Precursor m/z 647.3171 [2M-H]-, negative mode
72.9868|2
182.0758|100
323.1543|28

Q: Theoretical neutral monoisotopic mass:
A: 324.1620
Q: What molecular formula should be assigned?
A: C15H24N4O2S
Q: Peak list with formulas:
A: 323.1543 C15H23N4O2S-; 182.0758 C8H12N3S-
Q: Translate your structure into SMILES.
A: O=C(Nc1nnc(C2CCCCC2)s1)NC1CCC(O)CC1
Q: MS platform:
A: Bruker timsTOF Pro 2
Q: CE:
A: 60 eV
Q: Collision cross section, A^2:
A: 274.8
